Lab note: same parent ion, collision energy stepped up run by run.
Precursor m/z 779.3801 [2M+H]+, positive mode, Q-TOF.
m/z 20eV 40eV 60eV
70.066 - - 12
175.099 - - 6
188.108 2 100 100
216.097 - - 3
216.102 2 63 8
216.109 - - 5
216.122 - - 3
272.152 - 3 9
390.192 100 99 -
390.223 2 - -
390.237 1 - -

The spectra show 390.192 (C22H24N5O2+) as the strongest signal at low energy, with 188.108 (C12H14NO+) taking its place at high energy.
Formula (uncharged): C22H23N5O2. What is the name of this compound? 1-(2-phenylacetyl)-N-{1-[(pyridin-4-yl)methyl]-1H-pyrazol-4-yl}pyrrolidine-2-carboxamide. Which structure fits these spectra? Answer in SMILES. O=C(Nc1cnn(Cc2ccncc2)c1)C1CCCN1C(=O)Cc1ccccc1.
